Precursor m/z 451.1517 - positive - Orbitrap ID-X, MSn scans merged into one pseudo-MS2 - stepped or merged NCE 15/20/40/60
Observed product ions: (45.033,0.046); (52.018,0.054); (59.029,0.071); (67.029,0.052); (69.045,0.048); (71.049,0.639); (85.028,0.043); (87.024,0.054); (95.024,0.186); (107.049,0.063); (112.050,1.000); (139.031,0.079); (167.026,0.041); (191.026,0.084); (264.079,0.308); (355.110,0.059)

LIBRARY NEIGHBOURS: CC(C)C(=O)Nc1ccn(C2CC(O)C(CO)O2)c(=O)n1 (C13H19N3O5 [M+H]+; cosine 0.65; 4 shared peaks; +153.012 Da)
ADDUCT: [M+H]+
CANDIDATE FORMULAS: C23H27ClO7 (-0.2 ppm), C24H26Cl2F2N2 (+0.7 ppm), C20H28ClFO8 (-2.8 ppm), C17H27F4O7P (+3.0 ppm), C21H23F5O5 (-4.8 ppm); 135 CHNOPSFCl formulas within 5 ppm
FORMULA: C23H27ClO7
FRAGMENTS: 264.079 C17H12O3+, 191.026 C11H8ClO+, 71.049 C4H7O+
DIAGNOSTIC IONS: 107.049 = hydroxybenzyl
NAME: Empagliflozin
SMILES: OCC1OC(c2ccc(Cl)c(Cc3ccc(OC4CCOC4)cc3)c2)C(O)C(O)C1O
